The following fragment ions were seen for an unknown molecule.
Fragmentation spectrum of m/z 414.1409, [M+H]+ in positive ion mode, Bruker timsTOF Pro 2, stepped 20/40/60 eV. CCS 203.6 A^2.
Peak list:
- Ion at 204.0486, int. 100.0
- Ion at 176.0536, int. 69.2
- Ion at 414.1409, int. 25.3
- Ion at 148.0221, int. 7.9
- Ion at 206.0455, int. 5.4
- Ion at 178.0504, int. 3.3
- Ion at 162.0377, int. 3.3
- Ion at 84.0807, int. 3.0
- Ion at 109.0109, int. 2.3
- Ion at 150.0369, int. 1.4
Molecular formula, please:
C22H24ClN3OS
Top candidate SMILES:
O=C(CCCc1nc2ccccc2s1)N1CCC(Nc2ccccc2Cl)CC1
So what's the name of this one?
4-(1,3-benzothiazol-2-yl)-1-{4-[(2-chlorophenyl)amino]piperidin-1-yl}butan-1-one
